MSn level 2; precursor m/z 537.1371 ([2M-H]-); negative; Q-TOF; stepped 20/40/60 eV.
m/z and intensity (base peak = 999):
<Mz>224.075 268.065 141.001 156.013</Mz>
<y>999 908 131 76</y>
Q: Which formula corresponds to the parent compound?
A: C12H15NO4S
Q: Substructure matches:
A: carboxylic acid; sulfonamide; benzene ring; piperidine
Q: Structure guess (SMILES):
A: C1(C(=O)O)CCCN(S(=O)(=O)c2ccccc2)C1
Q: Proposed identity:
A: 1-(phenylsulfonyl)piperidine-3-carboxylic acid
